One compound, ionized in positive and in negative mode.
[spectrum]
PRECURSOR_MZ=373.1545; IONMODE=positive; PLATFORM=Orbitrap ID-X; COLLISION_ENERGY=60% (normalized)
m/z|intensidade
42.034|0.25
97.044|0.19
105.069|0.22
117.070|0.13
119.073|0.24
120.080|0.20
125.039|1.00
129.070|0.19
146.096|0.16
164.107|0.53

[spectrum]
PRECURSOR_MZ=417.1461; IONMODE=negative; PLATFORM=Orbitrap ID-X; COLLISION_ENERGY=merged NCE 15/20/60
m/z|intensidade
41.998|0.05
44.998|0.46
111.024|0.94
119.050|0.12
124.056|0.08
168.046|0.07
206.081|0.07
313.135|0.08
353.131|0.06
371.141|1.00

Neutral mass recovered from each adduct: 372.1472 from 373.1545 as [M+H]+; 372.1479 from 417.1461 as [M+HCOO]-.
formula	C20H21FN2O4
fragments	from the [M+HCOO]- precursor, 124.056 C7H7FN-; 119.050 C8H7O-; 41.998 CNO-
smiles	O=C(COc1ccc(F)cc1)NCC(=O)N1CCOC(c2ccccc2)C1
